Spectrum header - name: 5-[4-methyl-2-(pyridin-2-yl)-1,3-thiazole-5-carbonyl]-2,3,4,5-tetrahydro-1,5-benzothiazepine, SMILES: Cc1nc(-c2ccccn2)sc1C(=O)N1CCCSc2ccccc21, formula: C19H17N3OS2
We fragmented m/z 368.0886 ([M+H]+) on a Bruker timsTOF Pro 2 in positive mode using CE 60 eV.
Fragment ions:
Big peaks, 30-100%: [70.995 [C3H3S+],105.045,135.014 [C7H5NS+],136.022 [C7H6NS+],150.002 [C7H4NOS+],175.033 [C9H7N2S+],203.028 [C10H7N2OS+]]
Mid-size peaks, 5-30%: [106.029,122.006 [C6H4NS+],134.006 [C7H4NS+],149.030 [C8H7NS+],177.043]
